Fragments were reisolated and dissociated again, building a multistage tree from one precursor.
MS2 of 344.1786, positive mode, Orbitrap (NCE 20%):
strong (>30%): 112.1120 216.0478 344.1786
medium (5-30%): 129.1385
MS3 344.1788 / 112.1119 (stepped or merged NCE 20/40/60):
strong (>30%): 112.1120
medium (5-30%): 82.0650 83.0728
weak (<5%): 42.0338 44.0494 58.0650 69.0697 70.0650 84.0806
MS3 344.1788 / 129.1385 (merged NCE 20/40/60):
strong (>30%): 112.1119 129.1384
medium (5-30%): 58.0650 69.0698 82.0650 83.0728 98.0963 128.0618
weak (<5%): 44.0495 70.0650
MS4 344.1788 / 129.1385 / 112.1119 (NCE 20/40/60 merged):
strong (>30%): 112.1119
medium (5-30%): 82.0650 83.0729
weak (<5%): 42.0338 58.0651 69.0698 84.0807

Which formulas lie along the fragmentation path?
C19H26N3OS+, minus C12H12N2OS gives C7H14N+
C19H26N3OS+, minus C12H9NOS gives C7H17N2+, minus H3N gives C7H14N+
adduct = [M+H]+
formula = C19H25N3OS
smiles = Cc1ccc(-c2nc(CC(=O)NCC3CCN(C)CC3)cs2)cc1
